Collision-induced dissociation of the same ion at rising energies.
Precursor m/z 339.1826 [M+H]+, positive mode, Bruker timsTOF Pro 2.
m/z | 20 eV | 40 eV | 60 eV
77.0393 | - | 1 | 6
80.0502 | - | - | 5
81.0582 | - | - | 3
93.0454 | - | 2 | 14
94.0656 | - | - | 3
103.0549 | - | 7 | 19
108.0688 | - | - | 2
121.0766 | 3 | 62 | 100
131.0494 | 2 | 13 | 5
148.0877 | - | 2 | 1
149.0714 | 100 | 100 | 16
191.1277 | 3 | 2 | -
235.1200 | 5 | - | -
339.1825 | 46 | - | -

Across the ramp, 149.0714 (C8H9N2O+) is the base peak at the low end and 121.0766 (C7H9N2+) at the high end.
1. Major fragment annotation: 149.0714 C8H9N2O+; 131.0494 C9H7O+; 121.0766 C7H9N2+; 103.0549 C8H7+; 93.0454 C5H5N2+
2. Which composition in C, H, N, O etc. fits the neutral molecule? C19H22N4O2
3. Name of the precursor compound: 1-[3-(2-methylpyrimidin-4-yl)propanoyl]-7-phenyl-1,4-diazepan-5-one
4. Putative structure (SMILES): Cc1nccc(CCC(=O)N2CCNC(=O)CC2c2ccccc2)n1
